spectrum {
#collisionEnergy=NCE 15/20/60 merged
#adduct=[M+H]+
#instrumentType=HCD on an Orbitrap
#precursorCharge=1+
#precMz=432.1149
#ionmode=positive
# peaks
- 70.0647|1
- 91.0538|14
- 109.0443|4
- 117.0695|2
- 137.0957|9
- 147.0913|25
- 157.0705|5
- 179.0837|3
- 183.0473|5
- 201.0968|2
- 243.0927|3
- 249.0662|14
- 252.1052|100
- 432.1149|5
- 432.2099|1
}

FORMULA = C21H22ClN3O3S
SMILES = N1(S(=O)(=O)c2ccc(CCC)cc2)CCCC1c1nc(-c2ccc(Cl)cc2)no1
NAME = 3-(4-CHLOROPHENYL)-5-[1-(4-PROPYLBENZENESULFONYL)PYRROLIDIN-2-YL]-1,2,4-OXADIAZOLE
